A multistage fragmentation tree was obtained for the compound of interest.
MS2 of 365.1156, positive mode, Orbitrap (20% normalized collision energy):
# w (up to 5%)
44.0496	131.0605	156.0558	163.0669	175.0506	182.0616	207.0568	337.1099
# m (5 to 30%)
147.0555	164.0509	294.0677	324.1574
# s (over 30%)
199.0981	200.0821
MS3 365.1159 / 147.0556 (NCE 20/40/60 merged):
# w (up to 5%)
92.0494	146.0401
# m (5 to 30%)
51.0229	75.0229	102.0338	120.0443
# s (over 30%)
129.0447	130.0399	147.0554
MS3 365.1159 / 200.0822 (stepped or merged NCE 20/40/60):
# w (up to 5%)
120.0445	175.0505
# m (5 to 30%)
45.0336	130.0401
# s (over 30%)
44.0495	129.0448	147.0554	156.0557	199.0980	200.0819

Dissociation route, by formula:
C18H14FN6O2+, minus C7H4FN3O gives C11H10N3O+
1. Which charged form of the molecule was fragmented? [M+H]+
2. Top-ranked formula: C18H13FN6O2
3. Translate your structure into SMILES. O=C(NCCn1nnc2ccc(F)cc2c1=O)c1cnc2ccccc2n1
